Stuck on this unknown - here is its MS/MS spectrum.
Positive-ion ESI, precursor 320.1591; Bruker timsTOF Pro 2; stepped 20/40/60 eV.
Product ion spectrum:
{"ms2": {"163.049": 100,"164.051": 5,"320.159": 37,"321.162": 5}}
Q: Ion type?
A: [M+H]+
Q: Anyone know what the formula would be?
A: C14H20F3N3O2
Q: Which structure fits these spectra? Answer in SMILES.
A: c1(C(F)(F)F)c(CN2CCC(CCC(=O)O)CC2)cnn1C
